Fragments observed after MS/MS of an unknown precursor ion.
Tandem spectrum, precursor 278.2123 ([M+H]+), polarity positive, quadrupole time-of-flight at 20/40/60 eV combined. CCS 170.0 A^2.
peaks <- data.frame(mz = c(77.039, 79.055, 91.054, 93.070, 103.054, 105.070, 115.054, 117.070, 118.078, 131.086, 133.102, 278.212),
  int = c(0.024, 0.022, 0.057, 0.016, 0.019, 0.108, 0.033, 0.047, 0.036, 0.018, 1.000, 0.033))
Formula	C17H27NO2
Smiles	Cc1cc(C)c(CNCC2(CO)CCOCC2)c(C)c1
